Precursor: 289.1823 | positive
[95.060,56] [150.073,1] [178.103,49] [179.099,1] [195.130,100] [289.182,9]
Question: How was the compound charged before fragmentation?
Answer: [M+H]+
Question: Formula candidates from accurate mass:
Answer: C16H21FN4 (0.0 ppm), C15H28O3S (-3.1 ppm), C15H25FO4 (+4.6 ppm), C11H24N6OS (+6.2 ppm), C15H26ClFN2 (-6.4 ppm); 10 CHNOPSFCl formulas within 10 ppm
Question: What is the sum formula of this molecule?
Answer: C16H21FN4
Question: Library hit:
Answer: 1-(4-fluorophenyl)-N-[(3-methyl-1H-pyrazol-4-yl)methyl]piperidin-4-amine
Question: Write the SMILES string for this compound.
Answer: Cc1n[nH]cc1CNC1CCN(c2ccc(F)cc2)CC1
Question: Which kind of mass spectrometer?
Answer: Bruker timsTOF Pro 2
Question: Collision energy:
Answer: 20 eV
Question: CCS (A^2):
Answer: 168.8
